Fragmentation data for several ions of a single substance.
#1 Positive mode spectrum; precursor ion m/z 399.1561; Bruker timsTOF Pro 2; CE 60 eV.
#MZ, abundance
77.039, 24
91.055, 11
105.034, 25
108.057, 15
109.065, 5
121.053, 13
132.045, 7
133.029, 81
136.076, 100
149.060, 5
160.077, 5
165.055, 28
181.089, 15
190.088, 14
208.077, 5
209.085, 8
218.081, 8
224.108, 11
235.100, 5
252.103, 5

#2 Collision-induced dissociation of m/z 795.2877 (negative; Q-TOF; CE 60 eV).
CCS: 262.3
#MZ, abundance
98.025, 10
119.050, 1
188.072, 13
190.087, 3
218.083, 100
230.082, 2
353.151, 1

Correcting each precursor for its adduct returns 398.1488 from 399.1561 as [M+H]+; 398.1475 from 795.2877 as [2M-H]-.
FORMULA	C21H22N2O6
FRAGMENTS	from the [M+H]+ precursor, 165.055 C9H9O3+; 136.076 C8H10NO+; 133.029 C8H5O2+; 105.034 C7H5O+; 77.039 C6H5+
SMILES	COc1ccc(N2CC(C(=O)NCc3ccc(OC)c(C(=O)O)c3)CC2=O)cc1
